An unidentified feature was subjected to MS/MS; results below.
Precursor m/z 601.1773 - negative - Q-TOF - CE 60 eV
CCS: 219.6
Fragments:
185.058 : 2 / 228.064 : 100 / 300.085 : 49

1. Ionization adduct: [2M-H]-
2. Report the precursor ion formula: C28H27F6N2O6-
3. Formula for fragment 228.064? C11H9F3NO-
4. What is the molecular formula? C14H14F3NO3
5. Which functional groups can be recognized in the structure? carboxylic acid, amide, benzene ring, trifluoromethyl
6. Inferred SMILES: O=C(O)CCNC(=O)C1CC1c1cccc(C(F)(F)F)c1
7. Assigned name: 3-({2-[3-(trifluoromethyl)phenyl]cyclopropyl}formamido)propanoic acid
